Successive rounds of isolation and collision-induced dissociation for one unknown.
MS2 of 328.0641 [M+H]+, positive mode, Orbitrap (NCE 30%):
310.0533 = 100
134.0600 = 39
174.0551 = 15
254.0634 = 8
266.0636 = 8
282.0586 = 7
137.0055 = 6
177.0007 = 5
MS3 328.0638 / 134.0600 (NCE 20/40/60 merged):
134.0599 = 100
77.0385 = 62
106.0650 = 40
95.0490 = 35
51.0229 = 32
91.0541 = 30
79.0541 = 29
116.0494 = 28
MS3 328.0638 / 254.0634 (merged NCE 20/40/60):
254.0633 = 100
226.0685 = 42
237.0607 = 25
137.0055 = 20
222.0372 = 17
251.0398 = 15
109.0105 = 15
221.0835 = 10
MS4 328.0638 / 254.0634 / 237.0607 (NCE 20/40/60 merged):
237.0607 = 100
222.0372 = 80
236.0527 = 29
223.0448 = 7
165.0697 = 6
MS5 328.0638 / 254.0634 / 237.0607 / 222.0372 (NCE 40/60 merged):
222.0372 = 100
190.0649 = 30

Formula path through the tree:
C17H14NO4S+, minus C9H6O3S gives C8H8NO+
C17H14NO4S+, minus C2H2O3 gives C15H12NOS+, minus HO gives C15H11NS+, minus CH3 gives C14H8NS+
1. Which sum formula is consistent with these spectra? C17H13NO4S
2. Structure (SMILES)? Cn1c(=O)c(Sc2ccccc2C(=O)O)c(O)c2ccccc21
